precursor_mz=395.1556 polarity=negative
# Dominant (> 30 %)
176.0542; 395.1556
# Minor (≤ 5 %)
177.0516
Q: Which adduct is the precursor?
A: [M-H]-
Q: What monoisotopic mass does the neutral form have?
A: 396.1620
Q: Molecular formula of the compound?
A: C21H24N4O2S
Q: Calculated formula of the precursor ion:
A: C21H23N4O2S-
Q: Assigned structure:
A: Cc1cc(C)c2c(C)c(C(=O)NCc3ccc(N4CCOCC4)nc3)sc2n1
Q: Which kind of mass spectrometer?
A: Bruker timsTOF Pro 2
Q: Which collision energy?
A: 20 eV
Q: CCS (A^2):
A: 210.9
